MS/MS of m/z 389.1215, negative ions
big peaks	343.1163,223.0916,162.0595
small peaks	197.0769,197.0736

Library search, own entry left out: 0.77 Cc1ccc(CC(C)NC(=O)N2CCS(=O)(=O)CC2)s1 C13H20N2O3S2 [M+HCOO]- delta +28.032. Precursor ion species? [M+HCOO]-. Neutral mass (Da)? 344.1228. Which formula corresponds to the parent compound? C15H24N2O3S2. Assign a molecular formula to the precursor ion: C16H25N2O5S2-. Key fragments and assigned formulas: 343.1163 C15H23N2O3S2-, 223.0916 C11H15N2OS-, 162.0595 C6H12NO2S-. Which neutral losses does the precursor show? CH2O2 (formic acid from the adduct) to 343.1163. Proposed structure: Cc1ccc(CC(C)NC(=O)N2CCS(=O)(=O)C(C)C2C)s1. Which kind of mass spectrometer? Bruker timsTOF Pro 2. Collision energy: 20 eV. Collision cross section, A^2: 187.5.
